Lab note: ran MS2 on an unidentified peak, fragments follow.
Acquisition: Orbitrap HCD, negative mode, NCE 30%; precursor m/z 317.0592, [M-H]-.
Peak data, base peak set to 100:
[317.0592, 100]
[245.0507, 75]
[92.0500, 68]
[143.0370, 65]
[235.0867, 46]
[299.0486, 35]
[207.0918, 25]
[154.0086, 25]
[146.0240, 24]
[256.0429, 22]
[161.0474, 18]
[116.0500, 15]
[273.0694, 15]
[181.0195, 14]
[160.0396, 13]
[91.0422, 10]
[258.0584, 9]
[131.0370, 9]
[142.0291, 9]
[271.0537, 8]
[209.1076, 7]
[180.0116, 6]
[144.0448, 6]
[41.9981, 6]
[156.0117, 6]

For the [M-H]- case the neutral comes to 317.0592 + 1.0073 = 318.0665 Da.
Candidate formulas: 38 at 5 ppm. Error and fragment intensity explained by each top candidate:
C15H14N2O4S -3.0 ppm, 100%
C13H8F2N6O2 -3.8 ppm, 84%
C7H16ClFN6O3S -3.9 ppm, 94%
Fragment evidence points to C15H14N2O4S; deviation -3.0 ppm, 10 rings plus double bonds.
Major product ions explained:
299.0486 C15H11N2O3S-, loss of water (H2O)
256.0429 C14H10NO2S-, loss of CH3NO2
161.0474 C9H7NO2-, loss of C6H6NO2S
116.0500 C8H6N-, loss of C7H7NO4S
92.0500 C6H6N-, loss of C9H7NO4S
Likely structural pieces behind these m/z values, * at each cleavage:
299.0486 *NC(=O)C=Cc1cccc(S(=O)(=O)Nc2ccccc2)c1
256.0429 *C=Cc1cccc(S(=O)(=O)Nc2ccccc2)c1
161.0474 *c1cccc(C=CC(=O)NO)c1
92.0500 *Nc1ccccc1
The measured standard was Belinostat (C15H14N2O4S), SMILES c1cccc(NS(=O)(=O)c2cccc(C=CC(=O)NO)c2)c1.
